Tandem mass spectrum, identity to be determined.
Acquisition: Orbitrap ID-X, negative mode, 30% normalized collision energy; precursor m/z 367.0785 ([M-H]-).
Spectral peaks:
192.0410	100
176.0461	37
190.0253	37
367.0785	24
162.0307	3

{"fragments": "192.0410 C8H6N3O3-, 190.0253 C8H4N3O3-, 176.0461 C8H6N3O2-", "formula": "C16H12N6O5", "smiles": "O=[N+]([O-])c1ccc2nc(COCc3nc4ccc([N+](=O)[O-])cc4[nH]3)[nH]c2c1"}
